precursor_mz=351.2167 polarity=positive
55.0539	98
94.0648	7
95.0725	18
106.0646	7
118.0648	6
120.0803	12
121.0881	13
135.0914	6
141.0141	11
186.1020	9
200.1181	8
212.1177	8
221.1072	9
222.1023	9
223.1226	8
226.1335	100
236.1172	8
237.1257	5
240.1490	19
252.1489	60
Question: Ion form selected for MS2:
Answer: [M+H]+
Question: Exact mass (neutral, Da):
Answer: 350.2107
Question: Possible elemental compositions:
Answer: C18H32F2O2S (+0.9 ppm), C21H34S2 (-2.2 ppm), C21H26N4O (-3.5 ppm); 15 CHNOPSFCl formulas within 5 ppm
Question: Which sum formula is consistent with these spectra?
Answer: C21H26N4O
Question: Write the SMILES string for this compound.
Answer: Cc1ccccc1Nc1nccc(C2CCCN(C(=O)C3CCC3)C2)n1
Question: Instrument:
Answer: Orbitrap ID-X
Question: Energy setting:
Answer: 60% (normalized)
